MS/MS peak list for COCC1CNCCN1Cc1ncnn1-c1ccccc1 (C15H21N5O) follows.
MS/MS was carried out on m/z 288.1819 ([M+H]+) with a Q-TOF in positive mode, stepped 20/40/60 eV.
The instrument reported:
82.0661	47	C5H8N+
83.0613	42	C4H7N2+
85.0773	20	C4H9N2+
98.0849	167	C5H10N2+
100.0769	31	C5H10NO+
111.0924	84	C6H11N2+
128.0955	37
143.1188	999	C7H15N2O+
288.1828	161	C15H22N5O+
